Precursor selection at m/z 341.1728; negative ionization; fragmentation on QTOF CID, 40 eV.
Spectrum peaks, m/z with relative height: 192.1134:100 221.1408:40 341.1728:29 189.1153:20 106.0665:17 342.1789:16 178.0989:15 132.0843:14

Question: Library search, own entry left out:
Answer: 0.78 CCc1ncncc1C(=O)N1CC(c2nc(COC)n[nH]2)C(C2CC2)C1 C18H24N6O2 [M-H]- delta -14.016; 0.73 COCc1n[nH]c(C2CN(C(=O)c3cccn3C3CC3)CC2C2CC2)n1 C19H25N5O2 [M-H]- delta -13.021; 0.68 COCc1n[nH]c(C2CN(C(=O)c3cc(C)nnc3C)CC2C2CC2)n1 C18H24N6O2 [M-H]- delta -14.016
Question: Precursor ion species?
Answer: [M-H]-
Question: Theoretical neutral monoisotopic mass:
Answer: 342.1804
Question: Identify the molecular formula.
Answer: C17H22N6O2
Question: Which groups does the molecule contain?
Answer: amide, methoxy, pyrrolidine, pyrimidine
Question: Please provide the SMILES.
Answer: c1(C)ncncc1C(=O)N1CC(c2nc(COC)n[nH]2)C(C2CC2)C1
Question: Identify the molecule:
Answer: 5-[(3R,4R)-3-cyclopropyl-4-[3-(methoxymethyl)-1H-1,2,4-triazol-5-yl]pyrrolidine-1-carbonyl]-4-methylpyrimidine
